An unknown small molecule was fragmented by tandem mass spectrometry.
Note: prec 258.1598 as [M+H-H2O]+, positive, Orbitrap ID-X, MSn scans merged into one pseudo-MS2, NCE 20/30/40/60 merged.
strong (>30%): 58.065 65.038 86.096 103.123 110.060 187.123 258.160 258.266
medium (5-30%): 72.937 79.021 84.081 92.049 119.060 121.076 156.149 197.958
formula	C15H21N3O2
smiles	C(=O)(C1CCCC1)N(C)CC(=O)Nc1cc(C)ccn1
